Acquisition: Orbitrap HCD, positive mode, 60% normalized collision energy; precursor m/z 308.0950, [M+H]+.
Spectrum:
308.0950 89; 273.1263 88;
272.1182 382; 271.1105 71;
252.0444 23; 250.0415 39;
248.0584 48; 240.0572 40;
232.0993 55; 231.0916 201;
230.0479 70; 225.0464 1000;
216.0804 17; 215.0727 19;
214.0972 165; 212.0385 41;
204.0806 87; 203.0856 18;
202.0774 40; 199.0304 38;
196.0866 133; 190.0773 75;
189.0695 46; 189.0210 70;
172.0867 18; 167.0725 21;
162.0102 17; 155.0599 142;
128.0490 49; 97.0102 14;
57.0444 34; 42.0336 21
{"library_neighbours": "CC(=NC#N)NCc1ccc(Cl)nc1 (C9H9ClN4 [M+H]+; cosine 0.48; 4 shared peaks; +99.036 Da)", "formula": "C18H14ClN3", "precursor_ion": "C18H15ClN3+", "fragments": "273.1263 C18H15N3+; 272.1182 C18H14N3+; 271.1105 C18H13N3+; 230.0479 C12H9ClN3+; 225.0464 C15H10Cl+; 196.0866 C12H10N3+; 190.0773 C15H10+; 155.0599 C10H7N2+", "neutral_losses": "Cl (a chlorine radical) to 273.1263; ClH (hydrogen chloride) to 272.1182", "groups": "benzene ring, aryl chloride", "smiles": "Cc1nnc2n1-c1ccccc1C(c1ccc(Cl)cc1)=CC2"}
